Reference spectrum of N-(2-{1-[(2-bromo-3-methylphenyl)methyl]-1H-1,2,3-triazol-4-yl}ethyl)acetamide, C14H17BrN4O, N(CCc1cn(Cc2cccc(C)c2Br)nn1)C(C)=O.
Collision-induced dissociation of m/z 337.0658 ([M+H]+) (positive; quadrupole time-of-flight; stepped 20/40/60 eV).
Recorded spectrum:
182.981,100
337.066,22
104.062,19
295.056,16
103.055,13
78.047,7
77.039,5
238.023,3
250.024,3
291.050,2
319.056,2
